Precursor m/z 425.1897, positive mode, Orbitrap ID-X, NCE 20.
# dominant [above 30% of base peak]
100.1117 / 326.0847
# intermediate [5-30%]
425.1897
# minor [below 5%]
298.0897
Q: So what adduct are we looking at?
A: [M+H]+
Q: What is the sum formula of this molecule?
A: C24H28N2O3S
Q: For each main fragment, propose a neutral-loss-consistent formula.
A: 326.0847 C18H16NO3S+; 298.0897 C17H16NO2S+; 100.1117 C6H14N+
Q: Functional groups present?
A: amide; tertiary amine; benzene ring; thiophene
Q: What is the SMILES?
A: Cc1cc(C)c2c(=O)cc(C(=O)NCC(c3cccs3)N3CCCCCC3)oc2c1
